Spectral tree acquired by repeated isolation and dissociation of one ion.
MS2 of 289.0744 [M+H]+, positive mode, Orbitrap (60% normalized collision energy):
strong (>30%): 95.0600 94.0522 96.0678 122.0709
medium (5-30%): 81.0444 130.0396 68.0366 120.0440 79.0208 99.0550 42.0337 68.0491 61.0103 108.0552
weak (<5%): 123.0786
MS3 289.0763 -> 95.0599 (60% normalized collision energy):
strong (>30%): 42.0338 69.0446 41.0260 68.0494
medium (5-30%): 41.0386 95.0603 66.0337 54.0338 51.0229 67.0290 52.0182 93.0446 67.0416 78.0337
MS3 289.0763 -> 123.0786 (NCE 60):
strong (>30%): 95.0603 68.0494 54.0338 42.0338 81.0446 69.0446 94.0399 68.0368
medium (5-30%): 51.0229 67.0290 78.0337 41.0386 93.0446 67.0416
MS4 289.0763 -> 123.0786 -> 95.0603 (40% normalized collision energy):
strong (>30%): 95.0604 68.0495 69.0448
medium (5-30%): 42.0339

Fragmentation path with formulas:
C13H13N4O2S+ -(C8H6N2O2S)-> C5H7N2+
C13H13N4O2S+ -(C7H4NO2S)-> C6H9N3+ -(CH2N)-> C5H7N2+
FORMULA	C13H12N4O2S
SMILES	N#Cc1ccc(S(=O)(=O)N2CCn3nccc3C2)cc1
